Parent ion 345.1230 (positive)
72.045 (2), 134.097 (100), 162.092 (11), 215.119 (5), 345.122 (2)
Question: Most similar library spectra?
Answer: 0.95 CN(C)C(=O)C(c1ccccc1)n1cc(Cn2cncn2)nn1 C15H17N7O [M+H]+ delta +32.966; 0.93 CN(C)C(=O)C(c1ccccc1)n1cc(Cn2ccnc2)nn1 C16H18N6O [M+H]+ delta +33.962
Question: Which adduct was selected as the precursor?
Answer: [M+H]+
Question: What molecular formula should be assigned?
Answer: C16H17ClN6O
Question: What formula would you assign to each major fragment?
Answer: 162.092 C10H12NO+; 134.097 C9H12N+
Question: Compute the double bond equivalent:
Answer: 11
Question: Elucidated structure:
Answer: CN(C)C(=O)C(c1ccccc1)n1cc(Cn2cc(Cl)cn2)nn1
Question: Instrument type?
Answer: Bruker timsTOF Pro 2
Question: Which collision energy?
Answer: 20 eV
Question: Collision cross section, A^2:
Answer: 184.4
